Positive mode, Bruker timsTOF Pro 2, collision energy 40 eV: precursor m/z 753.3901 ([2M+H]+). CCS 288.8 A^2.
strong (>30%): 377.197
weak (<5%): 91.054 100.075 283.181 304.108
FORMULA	C22H24N4O2
DIAGNOSTIC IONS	91.054 = benzyl/tropylium
GROUPS	amide, benzene ring, pyrazole
SMILES	CCN(CC)C(=O)c1ccc(NC(=O)c2cnn(Cc3ccccc3)c2)cc1
NAME	1-benzyl-N-[4-(diethylcarbamoyl)phenyl]-1H-pyrazole-4-carboxamide
